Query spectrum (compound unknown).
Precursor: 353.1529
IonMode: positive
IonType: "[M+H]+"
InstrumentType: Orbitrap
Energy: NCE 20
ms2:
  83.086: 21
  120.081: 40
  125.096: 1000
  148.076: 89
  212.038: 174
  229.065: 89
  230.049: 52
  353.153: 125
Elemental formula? C17H24N2O4S
Candidate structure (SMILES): CN(C)C(=O)c1ccc(S(=O)(=O)NC(=O)C2C(C)(C)C2(C)C)cc1
